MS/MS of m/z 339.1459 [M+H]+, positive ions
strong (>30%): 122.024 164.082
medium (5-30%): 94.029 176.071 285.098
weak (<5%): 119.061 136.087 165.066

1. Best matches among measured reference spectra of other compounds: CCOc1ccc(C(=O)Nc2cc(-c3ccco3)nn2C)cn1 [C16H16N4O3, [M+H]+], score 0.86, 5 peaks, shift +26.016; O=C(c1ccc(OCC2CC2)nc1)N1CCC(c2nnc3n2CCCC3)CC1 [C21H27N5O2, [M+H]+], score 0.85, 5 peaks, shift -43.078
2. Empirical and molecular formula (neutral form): C18H18N4O3
3. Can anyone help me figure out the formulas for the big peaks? 285.098 C14H13N4O3+; 176.071 C10H10NO2+; 164.082 C8H10N3O+; 122.024 C6H4NO2+; 94.029 C5H4NO+
4. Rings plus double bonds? 12
5. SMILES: c1(C(=O)Nc2cc(-c3ccco3)nn2C)ccc(OCC2CC2)nc1
6. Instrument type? Bruker timsTOF Pro 2
7. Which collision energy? 40 eV
8. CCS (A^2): 191.4
